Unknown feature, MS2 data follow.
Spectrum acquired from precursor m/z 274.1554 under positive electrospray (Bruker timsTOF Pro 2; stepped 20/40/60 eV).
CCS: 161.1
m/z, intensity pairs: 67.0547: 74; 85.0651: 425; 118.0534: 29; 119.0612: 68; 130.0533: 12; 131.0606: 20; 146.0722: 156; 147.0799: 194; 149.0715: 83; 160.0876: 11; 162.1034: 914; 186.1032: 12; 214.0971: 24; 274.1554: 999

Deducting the [M+H]+ adduct from the precursor gives 274.1554 - 1.0073 = 273.1481 Da.
Neutral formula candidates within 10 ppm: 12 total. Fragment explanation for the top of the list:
C15H19N3O2 +1.5 ppm, 100%
C13H24NO3P -4.6 ppm, 79%
C14H24ClNO2 -5.2 ppm, 70%
C8H16FN9O +7.1 ppm, 91%
The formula C15H19N3O2 best accounts for the observed fragments, at +1.5 ppm and RDBE 8.
Peak-by-peak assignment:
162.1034 C9H12N3+, loss of C6H8O2
146.0722 C8H8N3+, loss of C7H12O2
119.0612 C7H7N2+, loss of C8H13NO2
85.0651 C5H9O+, loss of C10H11N3O
67.0547 C5H7+, loss of C10H13N3O2
Note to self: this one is Cn1c(N(C)C(=O)C2CCC(C)O2)nc2ccccc21, C15H19N3O2.
